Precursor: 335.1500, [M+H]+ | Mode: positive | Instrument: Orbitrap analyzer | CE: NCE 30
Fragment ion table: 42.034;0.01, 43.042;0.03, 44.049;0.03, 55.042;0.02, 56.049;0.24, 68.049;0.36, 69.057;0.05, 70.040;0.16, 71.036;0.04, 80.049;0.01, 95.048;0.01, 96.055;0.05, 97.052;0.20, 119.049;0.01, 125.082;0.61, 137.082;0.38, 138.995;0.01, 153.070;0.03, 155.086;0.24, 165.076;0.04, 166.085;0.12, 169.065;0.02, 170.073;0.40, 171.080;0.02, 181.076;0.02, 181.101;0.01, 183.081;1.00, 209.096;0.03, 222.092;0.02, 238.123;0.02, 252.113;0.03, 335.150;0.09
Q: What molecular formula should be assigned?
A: C19H18N4O2
Q: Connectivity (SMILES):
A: c1cnn(C2CN(C(=O)COc3ccc(-c4ccccc4)cc3)C2)n1
Q: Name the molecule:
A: 2-{[1,1'-biphenyl]-4-yloxy}-1-[3-(2H-1,2,3-triazol-2-yl)azetidin-1-yl]ethan-1-one
